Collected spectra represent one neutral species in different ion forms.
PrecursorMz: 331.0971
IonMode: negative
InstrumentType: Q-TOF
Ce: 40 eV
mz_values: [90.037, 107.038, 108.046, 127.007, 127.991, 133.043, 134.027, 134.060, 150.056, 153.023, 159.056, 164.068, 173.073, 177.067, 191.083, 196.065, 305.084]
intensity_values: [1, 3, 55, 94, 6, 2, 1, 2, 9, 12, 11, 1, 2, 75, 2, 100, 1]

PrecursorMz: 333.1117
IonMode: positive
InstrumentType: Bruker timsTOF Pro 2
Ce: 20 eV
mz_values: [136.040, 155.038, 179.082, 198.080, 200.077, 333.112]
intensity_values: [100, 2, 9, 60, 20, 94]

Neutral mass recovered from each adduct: 332.1044 from 331.0971 as [M-H]-, 332.1044 from 333.1117 as [M+H]+.
{"formula": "C16H17ClN4O2", "fragments": "from the [M+H]+ precursor, 198.080 C9H13ClN3+, 179.082 C9H11N2O2+, 136.040 C7H6NO2+", "smiles": "c1(=O)[nH]c(C)ccc1C(=O)N1CCN(c2ccc(Cl)cn2)CC1"}
